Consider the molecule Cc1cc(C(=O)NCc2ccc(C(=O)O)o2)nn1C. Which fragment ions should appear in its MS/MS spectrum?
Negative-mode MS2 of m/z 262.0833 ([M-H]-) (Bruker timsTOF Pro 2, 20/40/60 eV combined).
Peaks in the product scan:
m/z	intensità	assegnazione
94.0296	14.2	C5H4NO-
95.0622	12.9	C5H7N2-
96.0437	22.6	C5H6NO-
151.0061	6.4
159.0811	13.7
162.0689	29.2
174.1038	8.4	C10H12N3-
216.0801	23.3	C11H10N3O2-
218.0935	100.0	C11H12N3O2-
Ion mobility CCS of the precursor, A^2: 220.1
